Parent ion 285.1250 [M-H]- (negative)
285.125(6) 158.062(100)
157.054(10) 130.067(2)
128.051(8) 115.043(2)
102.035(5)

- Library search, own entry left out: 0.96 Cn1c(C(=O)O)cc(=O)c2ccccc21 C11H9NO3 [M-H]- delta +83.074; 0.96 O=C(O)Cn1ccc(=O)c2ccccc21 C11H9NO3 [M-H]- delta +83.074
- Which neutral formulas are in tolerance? C9H18N8OS (-0.5 ppm), C7H20FN6O3P (+1.5 ppm), C16H18N2O3 (+1.9 ppm), C12H22F3O2P (+4.6 ppm), C10H23ClN2O5 (+9.5 ppm); 31 CHNOPSFCl formulas within 10 ppm
- What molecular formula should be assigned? C16H18N2O3
- Parent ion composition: C16H17N2O3-
- Contained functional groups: amide, benzene ring, pyridine
- Structure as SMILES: Cn1c(C(=O)NCC2CCCO2)cc(=O)c2ccccc21
- Which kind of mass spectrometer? Bruker timsTOF Pro 2
- CE: stepped 20/40/60 eV
- Collision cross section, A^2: 171.3
